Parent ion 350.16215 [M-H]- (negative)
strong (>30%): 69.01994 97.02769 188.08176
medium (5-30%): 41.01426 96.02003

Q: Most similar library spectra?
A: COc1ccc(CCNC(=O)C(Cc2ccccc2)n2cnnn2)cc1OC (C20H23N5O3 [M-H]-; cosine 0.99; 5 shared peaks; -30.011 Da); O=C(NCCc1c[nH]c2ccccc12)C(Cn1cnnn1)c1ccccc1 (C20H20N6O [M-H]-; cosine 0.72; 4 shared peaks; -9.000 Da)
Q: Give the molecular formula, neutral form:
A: C19H21N5O2
Q: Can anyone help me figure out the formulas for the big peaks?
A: 96.02003 C3H2N3O-
Q: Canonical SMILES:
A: COc1ccc(CCNC(=O)C(Cc2ccccc2)n2cnnn2)cc1
Q: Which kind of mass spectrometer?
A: Orbitrap ID-X, MSn scans merged into one pseudo-MS2
Q: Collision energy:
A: stepped or merged NCE 15/20/40/60
